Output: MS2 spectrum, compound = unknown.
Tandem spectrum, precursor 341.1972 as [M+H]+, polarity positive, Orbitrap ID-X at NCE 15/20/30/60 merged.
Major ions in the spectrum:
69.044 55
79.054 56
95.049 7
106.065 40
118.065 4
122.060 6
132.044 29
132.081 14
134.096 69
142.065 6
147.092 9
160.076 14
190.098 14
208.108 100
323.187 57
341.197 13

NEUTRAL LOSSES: H2O (water) to 323.187
FORMULA: C19H24N4O2
SMILES: O=C(NC1CC(Cn2cccn2)CC1O)N1CCCc2ccccc21
